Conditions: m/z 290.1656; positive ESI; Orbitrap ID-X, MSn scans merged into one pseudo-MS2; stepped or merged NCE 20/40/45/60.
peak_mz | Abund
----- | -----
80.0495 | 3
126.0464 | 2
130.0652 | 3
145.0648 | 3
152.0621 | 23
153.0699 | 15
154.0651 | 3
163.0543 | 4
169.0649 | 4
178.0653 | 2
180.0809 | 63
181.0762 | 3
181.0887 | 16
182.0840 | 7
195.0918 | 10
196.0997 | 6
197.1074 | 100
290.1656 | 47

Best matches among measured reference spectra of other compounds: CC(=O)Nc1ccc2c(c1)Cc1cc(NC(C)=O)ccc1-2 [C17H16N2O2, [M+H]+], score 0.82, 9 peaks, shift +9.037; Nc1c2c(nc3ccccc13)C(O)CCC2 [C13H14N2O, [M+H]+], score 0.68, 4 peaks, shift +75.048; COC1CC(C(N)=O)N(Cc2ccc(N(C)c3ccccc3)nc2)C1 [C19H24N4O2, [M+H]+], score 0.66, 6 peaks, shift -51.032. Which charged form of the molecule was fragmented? [M+H]+. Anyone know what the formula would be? C19H19N3. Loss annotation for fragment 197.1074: C6H7N. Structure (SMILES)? Nc1ccc(C(c2ccc(N)cc2)c2ccc(N)cc2)cc1.
